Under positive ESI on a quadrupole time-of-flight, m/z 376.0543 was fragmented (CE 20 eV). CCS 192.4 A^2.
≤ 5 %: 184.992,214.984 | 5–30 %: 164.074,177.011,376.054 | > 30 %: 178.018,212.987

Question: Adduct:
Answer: [M+H]+
Question: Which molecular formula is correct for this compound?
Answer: C16H19Cl2NO3S
Question: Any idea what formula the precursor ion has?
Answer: C16H20Cl2NO3S+
Question: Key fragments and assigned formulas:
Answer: 212.987 C10H7Cl2O+, 177.011 C10H6ClO+, 164.074 C6H14NO2S+
Question: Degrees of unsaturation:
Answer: 7
Question: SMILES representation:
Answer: CN(C(=O)C1CC1c1ccc(Cl)c(Cl)c1)C1CCS(=O)(=O)CC1
